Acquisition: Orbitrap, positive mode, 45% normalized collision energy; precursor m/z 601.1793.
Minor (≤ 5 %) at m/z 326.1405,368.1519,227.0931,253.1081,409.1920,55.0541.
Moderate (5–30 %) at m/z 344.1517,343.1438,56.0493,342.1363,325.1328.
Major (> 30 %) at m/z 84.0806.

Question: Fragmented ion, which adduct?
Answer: [M+H]+
Question: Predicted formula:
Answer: C31H29ClN6O3S
Question: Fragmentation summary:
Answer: 326.1405 C20H16N5+, 84.0806 C5H10N+, 56.0493 C3H6N+
Question: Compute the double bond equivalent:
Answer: 20
Question: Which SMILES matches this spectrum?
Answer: Cc1ccc2c(NS(=O)(=O)c3ccccc3Cl)cccc2c1Oc1ncccc1-c1ccnc(NC2CCCNC2)n1
Question: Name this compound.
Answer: Kira8
